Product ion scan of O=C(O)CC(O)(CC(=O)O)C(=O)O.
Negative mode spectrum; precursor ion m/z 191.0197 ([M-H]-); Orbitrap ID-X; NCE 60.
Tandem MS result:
DOMINANT	87.008 [C3H3O3-]; 57.034 [C3H5O-]; 111.008 [C5H3O3-]; 41.003 [C2HO-]; 85.029 [C4H5O2-]; 67.018 [C4H3O-]
INTERMEDIATE	43.018 [C2H3O-]; 59.013 [C2H3O2-]
MINOR	44.998 [CHO2-]
